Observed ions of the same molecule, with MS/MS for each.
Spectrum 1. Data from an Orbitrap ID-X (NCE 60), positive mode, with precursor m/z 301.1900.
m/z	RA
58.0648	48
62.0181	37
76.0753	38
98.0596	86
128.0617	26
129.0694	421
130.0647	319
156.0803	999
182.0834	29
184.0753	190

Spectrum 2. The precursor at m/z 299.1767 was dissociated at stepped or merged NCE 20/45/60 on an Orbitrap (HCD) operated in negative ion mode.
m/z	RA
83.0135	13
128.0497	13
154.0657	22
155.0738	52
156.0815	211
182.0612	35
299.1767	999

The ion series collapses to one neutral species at 300.1827 from 301.1900 as [M+H]+, 300.1840 from 299.1767 as [M-H]-.
FORMULA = C18H24N2O2
FRAGMENTS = from the [M-H]- precursor, 182.0612 C12H8NO-, 156.0815 C11H10N-, 155.0738 C11H9N-
SMILES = O(CCCN1C(=O)CCC1c1c[nH]c2ccccc12)C(C)C
